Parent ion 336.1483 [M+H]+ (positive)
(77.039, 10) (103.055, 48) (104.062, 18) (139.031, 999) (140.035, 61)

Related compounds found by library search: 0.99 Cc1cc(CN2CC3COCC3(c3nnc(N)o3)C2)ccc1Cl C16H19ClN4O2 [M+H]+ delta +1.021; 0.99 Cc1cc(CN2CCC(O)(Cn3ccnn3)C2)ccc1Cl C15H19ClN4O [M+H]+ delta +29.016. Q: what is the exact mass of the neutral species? 335.1401. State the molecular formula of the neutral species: C17H22ClN3O2. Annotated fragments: 139.031 C8H8Cl+, 103.055 C8H7+. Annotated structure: c1cc(Cl)cc(C)c1CNC(c1nc(C)no1)C1CCOCC1. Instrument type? Bruker timsTOF Pro 2. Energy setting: 40 eV. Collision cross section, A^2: 178.0.
